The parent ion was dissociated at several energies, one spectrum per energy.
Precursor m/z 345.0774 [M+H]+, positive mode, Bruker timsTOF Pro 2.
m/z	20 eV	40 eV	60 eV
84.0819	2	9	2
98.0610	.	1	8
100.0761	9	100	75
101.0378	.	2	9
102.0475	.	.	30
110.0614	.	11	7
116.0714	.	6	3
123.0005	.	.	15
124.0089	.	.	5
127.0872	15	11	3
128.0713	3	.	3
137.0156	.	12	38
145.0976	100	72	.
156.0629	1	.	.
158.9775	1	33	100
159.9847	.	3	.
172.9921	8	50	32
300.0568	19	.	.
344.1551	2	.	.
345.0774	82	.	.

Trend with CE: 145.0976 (C6H13N2O2+) dominant early, 158.9775 (C7H5Cl2+) dominant late.
Determine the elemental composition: C15H18Cl2N2O3. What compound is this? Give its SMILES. NC(=O)C1(O)CCCN(C(=O)CCc2ccc(Cl)cc2Cl)C1.
